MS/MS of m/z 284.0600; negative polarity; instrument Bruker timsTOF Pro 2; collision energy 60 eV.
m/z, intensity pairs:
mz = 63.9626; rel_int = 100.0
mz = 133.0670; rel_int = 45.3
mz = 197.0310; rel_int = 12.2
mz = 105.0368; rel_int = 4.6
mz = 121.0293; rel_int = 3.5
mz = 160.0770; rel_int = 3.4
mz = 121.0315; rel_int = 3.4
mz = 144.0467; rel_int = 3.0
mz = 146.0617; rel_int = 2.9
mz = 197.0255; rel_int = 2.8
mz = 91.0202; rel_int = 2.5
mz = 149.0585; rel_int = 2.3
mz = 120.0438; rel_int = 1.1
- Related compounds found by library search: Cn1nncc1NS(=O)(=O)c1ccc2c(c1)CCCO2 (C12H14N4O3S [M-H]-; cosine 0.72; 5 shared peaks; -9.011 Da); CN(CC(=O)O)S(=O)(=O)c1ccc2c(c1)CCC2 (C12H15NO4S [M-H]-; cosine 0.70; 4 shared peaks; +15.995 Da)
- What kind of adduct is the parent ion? [M-H]-
- Candidate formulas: C12H15NO5S (+0.6 ppm), C13H17ClNO2P (-4.4 ppm), C9H14ClF2N3O3 (-6.7 ppm), C10H18ClFNO3P (-8.5 ppm), C11H16N3O2PS (-9.9 ppm); 36 CHNOPSFCl formulas within 10 ppm
- Assigned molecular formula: C12H15NO5S
- Key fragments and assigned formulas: 133.0670 C9H9O-, 63.9626 O2S-
- Any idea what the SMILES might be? O=S(=O)(c1ccc2c(c1)CC(C)O2)N(C)CC(=O)O
